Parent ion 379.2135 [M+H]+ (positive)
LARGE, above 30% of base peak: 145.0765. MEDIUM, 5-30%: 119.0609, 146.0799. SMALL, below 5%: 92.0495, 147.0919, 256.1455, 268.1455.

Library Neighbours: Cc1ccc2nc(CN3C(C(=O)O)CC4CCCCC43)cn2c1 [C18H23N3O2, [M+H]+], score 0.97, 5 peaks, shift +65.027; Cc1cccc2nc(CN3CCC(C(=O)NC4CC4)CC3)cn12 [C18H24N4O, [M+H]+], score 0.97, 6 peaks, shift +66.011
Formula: C22H26N4O2
Fragments: 256.1455 C15H18N3O+; 145.0765 C9H9N2+; 119.0609 C7H7N2+
Rdbe: 12
Groups: amide, methoxy, tertiary amine, benzene ring, pyridine, piperidine, imidazole
Smiles: COc1ccccc1NC(=O)C1CCN(Cc2cn3cc(C)ccc3n2)CC1
Instrument: Bruker timsTOF Pro 2
Collision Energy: 40 eV
Ccs: 195.9
